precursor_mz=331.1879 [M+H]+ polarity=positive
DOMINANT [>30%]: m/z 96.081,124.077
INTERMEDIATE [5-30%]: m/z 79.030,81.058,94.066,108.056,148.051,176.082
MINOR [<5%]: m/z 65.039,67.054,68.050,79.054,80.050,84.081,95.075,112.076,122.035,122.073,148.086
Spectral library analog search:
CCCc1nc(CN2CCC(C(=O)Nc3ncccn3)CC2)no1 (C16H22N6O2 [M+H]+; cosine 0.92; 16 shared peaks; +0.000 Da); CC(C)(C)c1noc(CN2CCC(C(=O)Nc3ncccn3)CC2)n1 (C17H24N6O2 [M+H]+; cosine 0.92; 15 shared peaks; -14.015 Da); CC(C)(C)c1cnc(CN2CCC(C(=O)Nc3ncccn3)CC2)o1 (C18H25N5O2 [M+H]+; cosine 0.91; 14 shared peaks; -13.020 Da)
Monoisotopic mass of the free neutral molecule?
330.1804
Which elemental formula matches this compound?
C16H22N6O2
MS2 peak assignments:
124.077 C7H10NO+; 108.056 C5H6N3+; 96.081 C6H10N+
Characteristic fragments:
84.081 = tetrahydropyridinium (piperidine type)
In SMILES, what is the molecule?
CCCc1noc(CN2CCC(C(=O)Nc3ncccn3)CC2)n1
Instrument:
Bruker timsTOF Pro 2
CE:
60 eV
Collision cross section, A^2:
182.9
